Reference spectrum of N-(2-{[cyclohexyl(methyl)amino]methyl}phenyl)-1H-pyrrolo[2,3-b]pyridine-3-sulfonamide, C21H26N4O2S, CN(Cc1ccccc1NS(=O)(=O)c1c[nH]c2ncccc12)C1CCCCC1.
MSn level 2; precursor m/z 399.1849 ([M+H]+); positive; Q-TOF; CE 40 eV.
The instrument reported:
peak_mz: [114.128,135.093,195.092,205.077,220.088,221.095,222.103]
abundance: [5.7,4.1,2.1,23.3,3.2,2.6,100.0]
annotation: ["C7H16N+","C8H11N2+",null,null,null,null,null]
Collision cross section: 191.0
